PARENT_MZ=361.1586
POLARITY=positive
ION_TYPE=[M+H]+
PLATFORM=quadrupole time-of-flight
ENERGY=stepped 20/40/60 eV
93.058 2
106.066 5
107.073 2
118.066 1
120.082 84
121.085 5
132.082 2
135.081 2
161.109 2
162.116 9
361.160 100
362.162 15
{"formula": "C19H24N2O3S", "smiles": "COc1cc(C)c(S(=O)(=O)N2CCC(c3ccncc3)CC2)cc1C", "name": "4-[1-(4-methoxy-2,5-dimethylbenzenesulfonyl)piperidin-4-yl]pyridine"}
